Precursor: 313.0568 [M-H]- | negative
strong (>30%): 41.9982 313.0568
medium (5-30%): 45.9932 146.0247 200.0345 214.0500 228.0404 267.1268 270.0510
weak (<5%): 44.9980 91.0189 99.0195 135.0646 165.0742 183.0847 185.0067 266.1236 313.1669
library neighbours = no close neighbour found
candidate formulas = C16H17Cl2FO (+0.1 ppm), C7H13ClF2N8S (+0.1 ppm), C9H11ClN8O3 (-0.6 ppm), C14H10N4O5 (-3.3 ppm), C18H10N4S (+4.6 ppm); 33 CHNOPSFCl formulas within 5 ppm
formula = C14H10N4O5
diagnostic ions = 41.9982 = cyanate
class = Imidazolidines
groups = imide; nitro; urea; benzene ring; furan
name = dantrolene
smiles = O=C1CN(N=Cc2ccc(-c3ccc([N+](=O)[O-])cc3)o2)C(=O)N1
instrument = Orbitrap ID-X
collision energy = NCE 20/30/60 merged
